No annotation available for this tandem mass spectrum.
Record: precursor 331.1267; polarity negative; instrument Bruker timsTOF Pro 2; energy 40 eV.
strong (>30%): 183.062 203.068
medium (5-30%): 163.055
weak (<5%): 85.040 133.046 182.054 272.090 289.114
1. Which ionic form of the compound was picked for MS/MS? [M-H]-
2. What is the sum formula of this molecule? C18H18F2N2O2
3. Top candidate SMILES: CC(=O)NCCNC(=O)c1ccc(-c2ccc(F)cc2C)c(F)c1
4. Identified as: N-[2-({2,4'-difluoro-2'-methyl-[1,1'-biphenyl]-4-yl}formamido)ethyl]acetamide
